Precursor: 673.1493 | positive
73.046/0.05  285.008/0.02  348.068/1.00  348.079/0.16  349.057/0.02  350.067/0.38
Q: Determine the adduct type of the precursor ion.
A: [2M+Na]+
Q: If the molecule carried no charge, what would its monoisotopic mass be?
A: 325.0793
Q: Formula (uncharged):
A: C15H14ClF2N3O
Q: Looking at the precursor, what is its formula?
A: C30H28Cl2F4N6NaO2+
Q: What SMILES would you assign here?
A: O=C(c1cc(F)c(F)cc1Cl)N1CCCC(c2ccn[nH]2)C1
Q: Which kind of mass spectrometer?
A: Bruker timsTOF Pro 2
Q: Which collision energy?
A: 40 eV
Q: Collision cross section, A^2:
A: 236.2
